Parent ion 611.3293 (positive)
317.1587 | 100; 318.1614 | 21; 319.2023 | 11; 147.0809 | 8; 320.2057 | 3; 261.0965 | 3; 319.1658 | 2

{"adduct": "[2M+Na]+", "formula": "C14H22N4O3", "precursor_ion": "C28H44N8NaO6+", "fragments": "317.1587 C14H22N4NaO3+", "smiles": "COC1CC(C(N)=O)N(C(=O)c2cnn(C(C)(C)C)c2)C1", "instrument": "Bruker timsTOF Pro 2", "collision_energy": "stepped 20/40/60 eV", "ccs": "254.2"}
